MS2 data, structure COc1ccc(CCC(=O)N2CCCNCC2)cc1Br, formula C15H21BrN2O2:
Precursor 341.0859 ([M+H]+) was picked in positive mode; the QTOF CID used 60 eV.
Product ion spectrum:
s (> 30 %): 105.034 [C7H5O+]; 198.976 [C8H8BrO+] | m (5–30 %): 77.039 [C6H5+]; 84.081 [C5H10N+]; 101.108 [C5H13N2+] | w (≤ 5 %): 73.077 [C3H9N2+]; 91.055 [C7H7+]
CCS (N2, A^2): 162.6
